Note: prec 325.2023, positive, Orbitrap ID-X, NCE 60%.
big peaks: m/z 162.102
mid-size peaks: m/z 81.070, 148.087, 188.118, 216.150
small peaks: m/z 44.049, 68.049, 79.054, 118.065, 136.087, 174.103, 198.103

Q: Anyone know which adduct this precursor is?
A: [M+H]+
Q: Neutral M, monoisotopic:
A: 324.1950
Q: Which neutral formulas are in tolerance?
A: C19H24N4O (0.0 ppm), C9H22F2N10O (+1.3 ppm), C16H30F2O2S (+4.8 ppm); 12 CHNOPSFCl formulas within 5 ppm
Q: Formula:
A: C19H24N4O
Q: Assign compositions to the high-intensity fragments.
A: 216.150 C13H18N3+, 162.102 C9H12N3+, 148.087 C8H10N3+
Q: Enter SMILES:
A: Cc1cccc(OCC2CCCN(c3cc(C4CC4)ncn3)C2)n1
